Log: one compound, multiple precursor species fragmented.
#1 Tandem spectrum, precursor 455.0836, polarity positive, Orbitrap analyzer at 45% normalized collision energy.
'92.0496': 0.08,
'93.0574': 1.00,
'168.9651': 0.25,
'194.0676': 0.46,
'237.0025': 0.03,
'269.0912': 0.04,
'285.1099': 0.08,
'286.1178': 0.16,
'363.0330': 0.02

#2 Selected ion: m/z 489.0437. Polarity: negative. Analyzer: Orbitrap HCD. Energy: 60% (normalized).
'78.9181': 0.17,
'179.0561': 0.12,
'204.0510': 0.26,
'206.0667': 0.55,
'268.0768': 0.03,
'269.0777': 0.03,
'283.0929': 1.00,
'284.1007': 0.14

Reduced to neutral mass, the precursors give 454.0763 from 455.0836 as [M+H]+; 454.0743 from 489.0437 as [M+Cl]-.
Q: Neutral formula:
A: C20H19BrN6O2
Q: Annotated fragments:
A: from the [M+H]+ precursor, 286.1178 C13H14N6O2+, 285.1099 C13H13N6O2+, 194.0676 C7H8N5O2+, 168.9651 C7H6Br+, 93.0574 C6H7N+
Q: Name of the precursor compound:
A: 7-[(3-bromophenyl)methyl]-1,3-dimethyl-8-(3-pyridinylmethylamino)purine-2,6-dione
Q: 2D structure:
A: Cn1c(=O)c2c(nc(NCc3cccnc3)n2Cc2cccc(Br)c2)n(C)c1=O
